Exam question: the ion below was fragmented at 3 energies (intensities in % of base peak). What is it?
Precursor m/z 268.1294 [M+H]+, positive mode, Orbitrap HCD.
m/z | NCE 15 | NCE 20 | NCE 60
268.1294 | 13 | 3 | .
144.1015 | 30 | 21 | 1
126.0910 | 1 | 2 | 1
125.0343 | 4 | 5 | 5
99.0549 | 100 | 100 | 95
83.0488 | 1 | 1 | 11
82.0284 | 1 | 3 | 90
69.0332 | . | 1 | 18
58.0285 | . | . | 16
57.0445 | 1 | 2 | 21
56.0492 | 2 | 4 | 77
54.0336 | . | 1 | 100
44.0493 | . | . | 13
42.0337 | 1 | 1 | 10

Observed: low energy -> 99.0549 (C4H7N2O+) base peak; high energy -> 54.0336 (C3H4N+) base peak.
- Assign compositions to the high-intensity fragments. 144.1015 C7H14NO2+, 99.0549 C4H7N2O+, 83.0488 C5H7O+, 82.0284 C4H4NO+, 69.0332 C4H5O+, 58.0285 C2H4NO+, 57.0445 C2H5N2+, 56.0492 C3H6N+
- Candidate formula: C12H17N3O4
- Name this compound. rac-1-{[(3aR,6aR)-hexahydrofuro[2,3-c]furan-2-yl]methyl}-3-(3-methyl-1,2-oxazol-5-yl)urea
- Structure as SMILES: C12COCC1OC(CNC(=O)Nc1cc(C)no1)C2
